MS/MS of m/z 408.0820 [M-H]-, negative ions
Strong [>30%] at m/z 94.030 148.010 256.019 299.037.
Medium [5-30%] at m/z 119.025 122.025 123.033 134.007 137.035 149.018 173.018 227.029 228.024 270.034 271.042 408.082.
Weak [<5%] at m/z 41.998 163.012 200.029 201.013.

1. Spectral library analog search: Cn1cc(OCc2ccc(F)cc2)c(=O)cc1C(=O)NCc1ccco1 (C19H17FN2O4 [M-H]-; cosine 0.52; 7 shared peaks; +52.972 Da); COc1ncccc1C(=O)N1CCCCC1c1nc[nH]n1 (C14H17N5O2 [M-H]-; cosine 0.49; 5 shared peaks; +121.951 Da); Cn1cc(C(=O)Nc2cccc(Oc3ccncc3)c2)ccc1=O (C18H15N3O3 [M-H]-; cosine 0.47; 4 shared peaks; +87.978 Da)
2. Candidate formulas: C21H16FN3O3S (-0.9 ppm), C19H10F3N7O (-1.5 ppm), C14H21FN3O6PS (+4.9 ppm); 98 CHNOPSFCl formulas within 5 ppm
3. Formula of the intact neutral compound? C21H16FN3O3S
4. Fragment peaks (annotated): 299.037 C14H9N3O3S-, 256.019 C12H6N3O2S-, 148.010 C7H4N2S-, 123.033 C6H5NO2-, 94.030 C5H4NO-
5. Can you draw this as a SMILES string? c1(OCc2ccc(F)cc2)cn(C)c(C(=O)Nc2nc3ccccc3s2)cc1=O
6. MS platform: Orbitrap ID-X, MSn scans merged into one pseudo-MS2
7. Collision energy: NCE 20/30/40/60 merged
